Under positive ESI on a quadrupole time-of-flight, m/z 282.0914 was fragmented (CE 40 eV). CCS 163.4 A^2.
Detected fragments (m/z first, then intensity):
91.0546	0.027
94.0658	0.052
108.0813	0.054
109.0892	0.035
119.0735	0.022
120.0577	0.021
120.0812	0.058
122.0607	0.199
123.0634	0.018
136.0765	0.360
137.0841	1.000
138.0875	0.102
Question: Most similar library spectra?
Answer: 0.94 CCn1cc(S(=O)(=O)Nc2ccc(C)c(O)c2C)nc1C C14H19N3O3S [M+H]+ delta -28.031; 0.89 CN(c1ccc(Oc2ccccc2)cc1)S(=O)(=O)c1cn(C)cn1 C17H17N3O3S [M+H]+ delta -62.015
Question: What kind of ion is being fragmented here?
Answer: [M+H]+
Question: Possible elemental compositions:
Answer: C12H13ClFN5 (-0.8 ppm), C12H15N3O3S (+2.5 ppm), C17H12FNO2 (-3.9 ppm), C8H15N3O8 (-6.4 ppm); 32 CHNOPSFCl formulas within 10 ppm
Question: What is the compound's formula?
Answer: C12H15N3O3S
Question: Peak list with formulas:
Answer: 137.0841 C8H11NO+; 136.0765 C8H10NO+; 122.0607 C7H8NO+
Question: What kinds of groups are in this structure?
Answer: phenol, aniline nitrogen, sulfonamide, benzene ring, imidazole
Question: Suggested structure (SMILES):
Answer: Cc1ccc(NS(=O)(=O)c2cn(C)cn2)c(C)c1O
